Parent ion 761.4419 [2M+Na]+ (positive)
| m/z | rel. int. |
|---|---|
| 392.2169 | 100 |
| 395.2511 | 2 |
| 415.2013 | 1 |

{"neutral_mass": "369.2277", "formula": "C19H27N7O", "fragments": "392.2169 C19H27N7NaO+", "instrument": "Bruker timsTOF Pro 2", "collision_energy": "20/40/60 eV combined", "ccs": "275.7"}
